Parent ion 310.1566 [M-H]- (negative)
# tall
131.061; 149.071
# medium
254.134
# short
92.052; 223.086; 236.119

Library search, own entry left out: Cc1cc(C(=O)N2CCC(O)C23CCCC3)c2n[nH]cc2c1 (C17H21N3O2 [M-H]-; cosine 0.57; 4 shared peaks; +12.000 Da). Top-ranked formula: C18H21N3O2. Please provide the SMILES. c1cncc(C)c1CNC(=O)c1ccccc1N(C)C(=O)CC. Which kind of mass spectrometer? Bruker timsTOF Pro 2. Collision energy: 40 eV. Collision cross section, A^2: 176.5.
